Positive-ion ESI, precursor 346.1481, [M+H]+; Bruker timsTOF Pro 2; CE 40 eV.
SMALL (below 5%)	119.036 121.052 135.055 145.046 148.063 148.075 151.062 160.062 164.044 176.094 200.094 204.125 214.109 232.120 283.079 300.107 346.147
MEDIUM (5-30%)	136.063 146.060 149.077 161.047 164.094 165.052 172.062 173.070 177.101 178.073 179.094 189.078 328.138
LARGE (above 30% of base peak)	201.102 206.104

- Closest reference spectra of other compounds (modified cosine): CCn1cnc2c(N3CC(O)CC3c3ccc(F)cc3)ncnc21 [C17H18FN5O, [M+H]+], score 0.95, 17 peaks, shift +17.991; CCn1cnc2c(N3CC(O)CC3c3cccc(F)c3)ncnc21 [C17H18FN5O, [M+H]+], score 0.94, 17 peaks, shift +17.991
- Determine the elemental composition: C17H17F2N5O
- For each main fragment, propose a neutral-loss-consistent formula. 328.138 C17H16F2N5+; 214.109 C11H12N5+; 206.104 C9H12N5O+; 189.078 C9H9N4O+; 178.073 C7H8N5O+; 172.062 C8H6N5+; 165.052 C10H7F2+; 161.047 C7H5N4O+
- double_bond_equivalents: 11
- Inferred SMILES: c1c(C2CC(O)CN2c2ncnc3c2ncn3CC)ccc(F)c1F
